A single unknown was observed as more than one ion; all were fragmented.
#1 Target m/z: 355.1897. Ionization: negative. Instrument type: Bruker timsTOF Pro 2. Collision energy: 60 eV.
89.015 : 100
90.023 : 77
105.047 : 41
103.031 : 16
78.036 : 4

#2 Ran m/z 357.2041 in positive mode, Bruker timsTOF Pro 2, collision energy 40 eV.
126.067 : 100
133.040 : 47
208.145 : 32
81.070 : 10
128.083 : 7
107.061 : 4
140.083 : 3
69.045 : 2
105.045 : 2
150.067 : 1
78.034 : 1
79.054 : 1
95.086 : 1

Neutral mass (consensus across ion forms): 356.1970 from 355.1897 as [M-H]-; 356.1968 from 357.2041 as [M+H]+
Q: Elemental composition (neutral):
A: C18H24N6O2
Q: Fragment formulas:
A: from the [M+H]+ precursor, 208.145 C11H18N3O+, 133.040 C7H5N2O+, 128.083 C5H10N3O+, 126.067 C5H8N3O+, 81.070 C6H9+
Q: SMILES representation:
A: Cn1c(C#N)ccc1C(=O)NC1CCCCC1Cc1nn(C)c(=O)n1C
